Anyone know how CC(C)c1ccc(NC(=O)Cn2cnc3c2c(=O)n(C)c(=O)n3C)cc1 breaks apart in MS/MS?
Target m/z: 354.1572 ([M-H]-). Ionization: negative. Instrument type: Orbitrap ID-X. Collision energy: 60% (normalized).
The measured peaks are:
79.0297 (3%) / 122.0354 (15%) / 136.0510 (16%) / 164.0333 (38%) / 179.0567 (100%)
